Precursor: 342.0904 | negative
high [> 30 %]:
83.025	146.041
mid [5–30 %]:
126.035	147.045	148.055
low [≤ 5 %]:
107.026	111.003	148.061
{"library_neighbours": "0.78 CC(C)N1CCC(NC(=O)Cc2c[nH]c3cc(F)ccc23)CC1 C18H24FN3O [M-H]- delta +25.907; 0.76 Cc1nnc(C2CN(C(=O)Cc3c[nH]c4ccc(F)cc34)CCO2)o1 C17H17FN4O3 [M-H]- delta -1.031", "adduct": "[M-H]-", "neutral_mass": "343.0966", "formula": "C15H16F3N3OS", "smiles": "CC(=O)Nc1nc(CNc2ccccc2CCC(F)(F)F)cs1", "instrument": "Bruker timsTOF Pro 2", "collision_energy": "60 eV", "ccs": "176.4"}
